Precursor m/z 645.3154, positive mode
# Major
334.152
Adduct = [2M+Na]+
Formula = C18H21N3O2
Instrument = Bruker timsTOF Pro 2
Collision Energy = stepped 20/40/60 eV
Ccs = 270.0
